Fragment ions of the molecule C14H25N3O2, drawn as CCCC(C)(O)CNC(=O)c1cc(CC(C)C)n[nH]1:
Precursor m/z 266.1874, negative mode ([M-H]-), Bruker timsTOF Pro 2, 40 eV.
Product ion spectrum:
80.039	11	C4H4N2-
81.046	40	C4H5N2-
82.066	2	C5H8N-
107.062	10	C6H7N2-
123.093	100	C7H11N2-
180.117	2
CCS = 174.2
